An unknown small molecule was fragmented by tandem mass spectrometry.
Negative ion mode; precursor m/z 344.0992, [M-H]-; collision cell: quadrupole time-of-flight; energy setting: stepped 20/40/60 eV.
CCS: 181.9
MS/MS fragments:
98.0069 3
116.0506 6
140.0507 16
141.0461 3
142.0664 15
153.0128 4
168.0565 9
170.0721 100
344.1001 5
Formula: C16H16FN5OS
Smiles: Cc1csc(CNC(=O)Nc2ccnn2Cc2ccccc2F)n1
